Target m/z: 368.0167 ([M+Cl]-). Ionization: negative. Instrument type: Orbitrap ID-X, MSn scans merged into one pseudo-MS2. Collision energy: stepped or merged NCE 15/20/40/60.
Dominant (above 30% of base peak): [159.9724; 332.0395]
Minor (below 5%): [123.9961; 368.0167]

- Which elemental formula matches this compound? C13H17Cl2N3OS
- Precursor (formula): C13H17Cl3N3OS-
- Which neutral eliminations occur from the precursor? ClH (hydrogen chloride) to 332.0395
- Any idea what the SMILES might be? S=C(NCCN1CCOCC1)Nc1ccc(Cl)c(Cl)c1
- Which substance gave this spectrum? N-(3,4-dichlorophenyl)-N'-[2-(4-morpholinyl)ethyl]thiourea
